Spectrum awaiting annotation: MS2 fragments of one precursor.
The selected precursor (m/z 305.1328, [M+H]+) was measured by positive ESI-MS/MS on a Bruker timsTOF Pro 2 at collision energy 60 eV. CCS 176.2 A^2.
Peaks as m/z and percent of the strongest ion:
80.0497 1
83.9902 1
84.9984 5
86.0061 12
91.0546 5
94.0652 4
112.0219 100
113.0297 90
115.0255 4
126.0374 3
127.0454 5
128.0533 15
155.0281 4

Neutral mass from [M+H]+: 305.1328 - 1.0073 = 304.1255 Da.
Elemental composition C16H20N2O2S (+3.2 ppm, RDBE 8), picked from 43 formulas within 10 ppm.
Interpreting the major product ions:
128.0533 C6H10NS+, loss of C10H11NO2
113.0297 C5H7NS+, loss of C11H14NO2
112.0219 C5H6NS+, loss of C11H15NO2
91.0546 C7H7+, loss of C9H14N2O2S; benzyl/tropylium
86.0061 C3H4NS+, loss of C13H17NO2
Which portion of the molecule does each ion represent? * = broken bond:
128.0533 *c1cnc(C(C)C)s1
91.0546 *Cc1ccccc1
86.0061 *c1cnc(*)s1
This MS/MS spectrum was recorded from CC(C)c1ncc(C(=O)NC(CO)Cc2ccccc2)s1, which has the formula C16H20N2O2S.
Note: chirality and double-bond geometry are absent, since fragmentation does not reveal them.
